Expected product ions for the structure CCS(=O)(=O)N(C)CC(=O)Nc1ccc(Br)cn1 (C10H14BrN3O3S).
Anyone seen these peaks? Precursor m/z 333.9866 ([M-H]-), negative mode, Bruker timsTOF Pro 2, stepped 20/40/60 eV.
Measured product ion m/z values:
63.962 4 O2S-
78.919 28 Br-
92.999 3
162.023 35 C5H8NO3S-
162.028 10
170.955 67 C5H4BrN2-
241.994 100 C8H9BrN3O-
333.987 16 C10H13BrN3O3S-
Collision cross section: 164.8
